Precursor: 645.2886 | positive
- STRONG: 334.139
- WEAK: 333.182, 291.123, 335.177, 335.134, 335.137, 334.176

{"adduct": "[2M+Na]+", "formula": "C15H17N7O", "instrument": "Bruker timsTOF Pro 2", "collision_energy": "20 eV"}
